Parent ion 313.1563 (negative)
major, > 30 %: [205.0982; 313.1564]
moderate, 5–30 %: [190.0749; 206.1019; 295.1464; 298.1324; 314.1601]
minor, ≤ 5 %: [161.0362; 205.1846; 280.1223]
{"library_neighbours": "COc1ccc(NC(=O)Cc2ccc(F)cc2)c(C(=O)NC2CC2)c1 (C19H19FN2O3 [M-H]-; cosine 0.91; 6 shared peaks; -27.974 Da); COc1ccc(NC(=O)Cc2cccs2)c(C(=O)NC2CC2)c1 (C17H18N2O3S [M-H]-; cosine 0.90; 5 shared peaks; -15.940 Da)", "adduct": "[M-H]-", "formula": "C18H22N2O3", "fragments": "298.1324 C17H18N2O3-; 295.1464 C18H19N2O2-; 280.1223 C17H16N2O2-; 205.0982 C11H13N2O2-; 190.0749 C10H10N2O2-; 161.0362 C8H5N2O2-", "smiles": "COc1ccc(NC(=O)CC2C=CCC2)c(C(=O)NC2CC2)c1", "instrument": "Bruker timsTOF Pro 2", "collision_energy": "20 eV", "ccs": "181.3"}
